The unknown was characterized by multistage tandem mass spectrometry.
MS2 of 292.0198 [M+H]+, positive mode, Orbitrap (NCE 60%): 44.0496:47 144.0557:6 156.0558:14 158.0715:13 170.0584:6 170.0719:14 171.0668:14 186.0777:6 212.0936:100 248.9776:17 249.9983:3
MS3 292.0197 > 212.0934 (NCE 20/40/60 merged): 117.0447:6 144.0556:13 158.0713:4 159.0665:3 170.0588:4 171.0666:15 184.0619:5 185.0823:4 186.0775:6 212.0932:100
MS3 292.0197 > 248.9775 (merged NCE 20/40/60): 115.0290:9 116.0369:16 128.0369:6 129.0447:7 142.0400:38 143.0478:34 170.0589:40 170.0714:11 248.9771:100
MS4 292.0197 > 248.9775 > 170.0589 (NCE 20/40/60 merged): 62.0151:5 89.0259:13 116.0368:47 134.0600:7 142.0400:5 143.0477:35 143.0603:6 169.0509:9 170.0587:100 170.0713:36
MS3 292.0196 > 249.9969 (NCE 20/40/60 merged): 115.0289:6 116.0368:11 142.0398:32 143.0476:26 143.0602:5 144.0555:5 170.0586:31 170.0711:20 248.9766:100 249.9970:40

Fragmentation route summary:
C11H11BrN5+ -(BrH)-> C11H10N5+
C11H11BrN5+ -(C2H5N)-> C9H6BrN4+ -(Br)-> C9H6N4+
C11H11BrN5+ -(CH2N2)-> C10H9BrN3+
1. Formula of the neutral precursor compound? C11H10BrN5
2. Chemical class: Benzodiazines
3. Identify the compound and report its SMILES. Brc1c(NC2=NCCN2)ccc2nccnc12
4. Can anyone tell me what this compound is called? brimonidine
